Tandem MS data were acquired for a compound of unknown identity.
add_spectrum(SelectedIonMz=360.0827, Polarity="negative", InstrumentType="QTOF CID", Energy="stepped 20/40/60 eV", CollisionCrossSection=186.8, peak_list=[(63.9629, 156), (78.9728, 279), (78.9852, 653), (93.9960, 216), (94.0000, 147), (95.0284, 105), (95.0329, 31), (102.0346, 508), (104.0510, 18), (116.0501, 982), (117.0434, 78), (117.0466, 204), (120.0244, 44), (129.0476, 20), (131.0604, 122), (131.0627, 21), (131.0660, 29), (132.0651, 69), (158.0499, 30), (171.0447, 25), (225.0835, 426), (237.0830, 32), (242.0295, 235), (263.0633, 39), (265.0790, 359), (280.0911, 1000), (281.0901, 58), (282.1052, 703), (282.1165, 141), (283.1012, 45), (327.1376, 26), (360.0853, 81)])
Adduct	[M-H]-
Formula	C17H16FN3O3S
Smiles	CS(=O)(=O)N(CC(=O)NCc1ccc(F)cc1)c1ccc(C#N)cc1
